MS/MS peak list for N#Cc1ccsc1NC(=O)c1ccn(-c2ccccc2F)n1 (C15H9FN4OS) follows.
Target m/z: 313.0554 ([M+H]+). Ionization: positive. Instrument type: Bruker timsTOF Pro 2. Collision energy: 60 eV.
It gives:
30-100% | 134.041 160.044 107.030
5-30% | 189.047 114.035 141.046 95.030 75.024 133.033 188.063 133.046
0-5% | 122.041 74.016 126.002 109.045 150.997 108.025
